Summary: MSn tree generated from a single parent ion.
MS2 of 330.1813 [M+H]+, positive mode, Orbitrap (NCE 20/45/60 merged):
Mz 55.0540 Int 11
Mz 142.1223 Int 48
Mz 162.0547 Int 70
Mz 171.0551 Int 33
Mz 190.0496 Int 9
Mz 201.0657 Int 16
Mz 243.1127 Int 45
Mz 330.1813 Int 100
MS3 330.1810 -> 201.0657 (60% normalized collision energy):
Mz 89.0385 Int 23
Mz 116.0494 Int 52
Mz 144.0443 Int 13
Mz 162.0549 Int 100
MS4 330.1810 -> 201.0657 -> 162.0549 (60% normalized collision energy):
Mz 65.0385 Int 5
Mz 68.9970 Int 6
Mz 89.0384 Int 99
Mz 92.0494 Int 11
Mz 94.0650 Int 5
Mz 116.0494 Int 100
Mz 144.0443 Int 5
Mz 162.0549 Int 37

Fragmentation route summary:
C18H24N3O3+ -(C7H15NO)-> C11H9N2O2+ -(C2HN)-> C9H8NO2+
{"formula": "C18H23N3O3", "smiles": "O=C(NCCCCN1CCOCC1)c1cc(=O)c2ccccc2[nH]1"}
